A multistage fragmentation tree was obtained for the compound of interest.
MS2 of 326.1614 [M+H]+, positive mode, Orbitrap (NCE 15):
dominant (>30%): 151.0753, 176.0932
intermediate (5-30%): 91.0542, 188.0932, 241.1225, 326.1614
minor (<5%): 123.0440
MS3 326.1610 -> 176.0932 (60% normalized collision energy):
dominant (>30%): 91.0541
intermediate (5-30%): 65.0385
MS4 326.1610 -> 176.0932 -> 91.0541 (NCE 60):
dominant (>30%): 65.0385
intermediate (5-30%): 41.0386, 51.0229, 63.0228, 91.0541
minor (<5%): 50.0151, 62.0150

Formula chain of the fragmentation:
C17H20N5O2+ -(C9H10O2)-> C8H10N5+ -(CH3N5)-> C7H7+
FORMULA: C17H19N5O2
SMILES: CCOc1cccc(CNc2nn[nH]n2)c1OCc1ccccc1
